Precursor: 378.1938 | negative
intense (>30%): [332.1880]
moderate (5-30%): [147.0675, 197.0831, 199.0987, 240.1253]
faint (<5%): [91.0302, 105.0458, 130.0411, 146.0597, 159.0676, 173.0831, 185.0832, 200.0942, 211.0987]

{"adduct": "[M+HCOO]-", "formula": "C20H23N5", "precursor_ion": "C21H24N5O2-", "fragments": "332.1880 C20H22N5-, 240.1253 C13H14N5-, 199.0987 C11H11N4-, 197.0831 C11H9N4-, 147.0675 C7H7N4-", "name": "2-benzyl-5-{6-methyl-5H-pyrrolo[3,2-d]pyrimidin-4-yl}-octahydropyrrolo[3,4-c]pyrrole", "smiles": "Cc1cc2ncnc(N3CC4CN(Cc5ccccc5)CC4C3)c2[nH]1", "instrument": "Orbitrap ID-X, MSn scans merged into one pseudo-MS2", "collision_energy": "NCE 15/20/40/60 merged"}
